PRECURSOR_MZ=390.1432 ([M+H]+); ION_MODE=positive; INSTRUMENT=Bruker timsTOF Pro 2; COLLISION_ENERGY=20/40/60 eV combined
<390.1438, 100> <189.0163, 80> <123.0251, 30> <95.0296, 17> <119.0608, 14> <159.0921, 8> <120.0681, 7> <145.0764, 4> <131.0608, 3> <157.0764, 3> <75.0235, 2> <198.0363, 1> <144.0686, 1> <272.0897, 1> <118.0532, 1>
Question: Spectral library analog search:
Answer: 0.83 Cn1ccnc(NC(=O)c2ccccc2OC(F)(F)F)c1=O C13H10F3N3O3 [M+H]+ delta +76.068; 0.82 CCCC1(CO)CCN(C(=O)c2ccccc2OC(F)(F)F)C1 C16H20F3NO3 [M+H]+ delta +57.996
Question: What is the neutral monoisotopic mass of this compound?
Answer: 389.1351
Question: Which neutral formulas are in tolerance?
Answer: C13H25ClFN3O7 (-1.5 ppm), C20H18F3N3O2 (+2.1 ppm), C14H29ClNO7P (-2.8 ppm), C12H17F2N9O4 (-3.2 ppm), C16H33Cl2NOS2 (-5.5 ppm); 117 CHNOPSFCl formulas within 10 ppm
Question: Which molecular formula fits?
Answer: C20H18F3N3O2
Question: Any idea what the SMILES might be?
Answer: O=C(c1ccccc1OC(F)(F)F)N1CCC(c2c[nH]c3ncccc23)CC1
